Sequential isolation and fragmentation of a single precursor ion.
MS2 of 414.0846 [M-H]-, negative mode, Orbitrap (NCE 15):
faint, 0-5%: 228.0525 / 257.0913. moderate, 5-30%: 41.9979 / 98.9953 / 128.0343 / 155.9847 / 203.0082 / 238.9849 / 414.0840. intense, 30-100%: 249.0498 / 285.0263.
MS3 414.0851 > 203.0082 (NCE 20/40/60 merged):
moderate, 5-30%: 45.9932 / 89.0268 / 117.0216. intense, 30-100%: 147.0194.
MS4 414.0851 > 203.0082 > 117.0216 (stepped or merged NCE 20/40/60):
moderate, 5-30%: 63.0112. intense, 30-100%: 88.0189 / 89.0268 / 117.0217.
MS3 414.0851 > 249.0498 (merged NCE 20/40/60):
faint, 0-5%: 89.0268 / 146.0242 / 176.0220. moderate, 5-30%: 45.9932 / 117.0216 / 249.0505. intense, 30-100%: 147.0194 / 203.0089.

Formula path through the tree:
C20H17ClN3O5- -(C11H14ClNO)-> C9H3N2O4- -(C2NO3)-> C7H3NO-
C20H17ClN3O5- -(C9H8ClN)-> C11H9N2O5-
Question: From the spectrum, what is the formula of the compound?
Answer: C20H18ClN3O5
Question: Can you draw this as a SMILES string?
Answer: CCOC(=O)C(Cc1c[nH]c2ccccc12)NC(=O)c1ccc([N+](=O)[O-])cc1Cl
